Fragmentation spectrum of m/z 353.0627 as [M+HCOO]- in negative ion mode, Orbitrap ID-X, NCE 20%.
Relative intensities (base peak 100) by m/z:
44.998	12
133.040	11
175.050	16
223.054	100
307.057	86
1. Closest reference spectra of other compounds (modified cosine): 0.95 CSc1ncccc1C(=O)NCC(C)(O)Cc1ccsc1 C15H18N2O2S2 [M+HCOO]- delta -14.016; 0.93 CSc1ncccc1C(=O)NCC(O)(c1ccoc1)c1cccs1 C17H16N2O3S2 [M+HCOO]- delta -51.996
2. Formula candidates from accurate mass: C19H10F2O2 (-1.3 ppm), C14H16N2O2S2 (-2.7 ppm), C8H15F3N2O5S (-2.9 ppm), C16H11F3O3 (-5.0 ppm); 38 CHNOPSFCl formulas within 5 ppm
3. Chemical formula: C14H16N2O2S2
4. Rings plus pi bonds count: 8
5. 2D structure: c1(SC)ncccc1C(=O)NCC(C)(O)c1cccs1
